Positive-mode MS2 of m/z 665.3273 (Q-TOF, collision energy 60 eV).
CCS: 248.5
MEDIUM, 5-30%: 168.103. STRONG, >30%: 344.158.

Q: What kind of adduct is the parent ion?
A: [2M+Na]+
Q: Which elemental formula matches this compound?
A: C16H23N3O4
Q: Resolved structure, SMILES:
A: CC(C(=O)NC1CCCNC1=O)N1C(=O)C2CCCCC2C1=O
Q: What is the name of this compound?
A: 2-(1,3-dioxo-octahydro-1H-isoindol-2-yl)-N-(2-oxopiperidin-3-yl)propanamide
